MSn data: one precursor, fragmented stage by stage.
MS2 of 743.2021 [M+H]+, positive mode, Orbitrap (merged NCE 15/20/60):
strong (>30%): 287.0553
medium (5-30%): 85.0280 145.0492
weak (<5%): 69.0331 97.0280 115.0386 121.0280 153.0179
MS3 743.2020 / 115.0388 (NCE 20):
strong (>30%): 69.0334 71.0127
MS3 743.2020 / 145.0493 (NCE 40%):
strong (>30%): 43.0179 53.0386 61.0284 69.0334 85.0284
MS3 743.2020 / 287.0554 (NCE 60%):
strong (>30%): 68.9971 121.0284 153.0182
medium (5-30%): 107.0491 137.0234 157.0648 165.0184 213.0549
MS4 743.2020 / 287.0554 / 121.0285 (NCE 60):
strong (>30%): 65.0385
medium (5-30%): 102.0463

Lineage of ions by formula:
C32H39O20+, minus C27H32O17 gives C5H7O3+
C32H39O20+, minus C26H30O16 gives C6H9O4+
C32H39O20+, minus C17H28O14 gives C15H11O6+
{"formula": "C32H38O20", "smiles": "O=c1c(OC2OC(CO)C(O)C(OC3OC(CO)C(O)C(O)C3OC3OCC(O)C(O)C3O)C2O)c(-c2ccc(O)cc2)oc2cc(O)cc(O)c12"}
